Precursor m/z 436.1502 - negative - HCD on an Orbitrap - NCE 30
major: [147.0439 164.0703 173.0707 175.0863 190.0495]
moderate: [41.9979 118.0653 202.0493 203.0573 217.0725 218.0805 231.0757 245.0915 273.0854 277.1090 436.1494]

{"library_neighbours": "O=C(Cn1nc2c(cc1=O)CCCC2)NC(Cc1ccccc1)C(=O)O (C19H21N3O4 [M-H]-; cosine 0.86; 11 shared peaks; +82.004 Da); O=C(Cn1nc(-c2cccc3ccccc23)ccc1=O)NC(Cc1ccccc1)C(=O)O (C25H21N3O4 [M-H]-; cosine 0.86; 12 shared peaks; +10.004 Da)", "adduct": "[M-H]-", "formula": "C23H23N3O6", "precursor_ion": "C23H22N3O6-", "smiles": "COc1ccc(-c2ccc(=O)n(CC(=O)NC(Cc3ccccc3)C(=O)O)n2)cc1OC"}
